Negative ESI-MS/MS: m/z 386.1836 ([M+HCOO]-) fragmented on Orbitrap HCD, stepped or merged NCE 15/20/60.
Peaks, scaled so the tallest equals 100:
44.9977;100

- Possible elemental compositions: C9H25FN9O2P (+0.3 ppm), C18H23N5O2 (+0.7 ppm), C15H32FNO2S2 (-1.3 ppm), C15H27ClF3N3 (+2.5 ppm); 16 CHNOPSFCl formulas within 5 ppm
- Elemental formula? C18H23N5O2
- Annotation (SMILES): CCOc1nccnc1N1CCC(NC(=O)NCc2ccccc2)C1
- Name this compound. 1-BENZYL-3-[1-(3-ETHOXYPYRAZIN-2-YL)PYRROLIDIN-3-YL]UREA
